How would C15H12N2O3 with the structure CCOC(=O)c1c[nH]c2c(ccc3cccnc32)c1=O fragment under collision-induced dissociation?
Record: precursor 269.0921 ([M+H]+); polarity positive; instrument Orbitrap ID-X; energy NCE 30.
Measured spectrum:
223.051 (100) = C13H7N2O2+; 241.061 (21) = C13H9N2O3+
